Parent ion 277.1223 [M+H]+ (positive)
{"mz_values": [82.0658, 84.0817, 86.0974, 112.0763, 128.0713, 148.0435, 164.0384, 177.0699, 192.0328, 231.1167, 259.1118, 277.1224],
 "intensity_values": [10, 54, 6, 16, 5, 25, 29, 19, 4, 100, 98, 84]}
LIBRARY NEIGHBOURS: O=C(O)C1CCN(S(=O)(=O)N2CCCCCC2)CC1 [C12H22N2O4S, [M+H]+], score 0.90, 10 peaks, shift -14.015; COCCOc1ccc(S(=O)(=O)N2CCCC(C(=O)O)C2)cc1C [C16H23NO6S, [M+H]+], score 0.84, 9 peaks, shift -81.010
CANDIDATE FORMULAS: C11H20N2O4S (+2.3 ppm), C6H15F3N6O3 (-2.7 ppm), C14H19F3S (-3.4 ppm), C8H19ClF2N4O2 (-5.2 ppm), C11H21ClN4S (-9.1 ppm); 26 CHNOPSFCl formulas within 10 ppm
FORMULA: C11H20N2O4S
FRAGMENTS: 259.1118 C11H19N2O3S+, 231.1167 C10H19N2O2S+, 164.0384 C5H10NO3S+, 148.0435 C5H10NO2S+, 84.0817 C5H10N+
NEUTRAL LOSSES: H2O (water) to 259.1118, CH2O2 (formic acid (or H2O + CO)) to 231.1167
SMILES: O=C(O)C1CCN(S(=O)(=O)N2CCCCC2)CC1
INSTRUMENT: Bruker timsTOF Pro 2
COLLISION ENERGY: stepped 20/40/60 eV
CCS: 155.4
